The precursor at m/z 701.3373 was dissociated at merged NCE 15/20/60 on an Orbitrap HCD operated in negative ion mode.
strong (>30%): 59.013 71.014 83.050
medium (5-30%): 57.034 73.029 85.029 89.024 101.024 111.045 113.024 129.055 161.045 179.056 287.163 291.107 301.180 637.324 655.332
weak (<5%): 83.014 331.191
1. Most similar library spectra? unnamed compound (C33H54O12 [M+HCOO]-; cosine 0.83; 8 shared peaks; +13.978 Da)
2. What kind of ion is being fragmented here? [M+HCOO]-
3. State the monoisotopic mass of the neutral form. 656.3408
4. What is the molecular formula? C33H52O13
5. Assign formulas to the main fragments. 83.050 C5H7O-; 71.014 C3H3O2-; 59.013 C2H3O2-
6. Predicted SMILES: CC(O)(C(=O)C1CC1(CO)COC1OC(CO)C(O)C(O)C1O)C1C(O)CC2C3CC=C4CC(O)CC(O)C4(C)C3C(O)CC21C
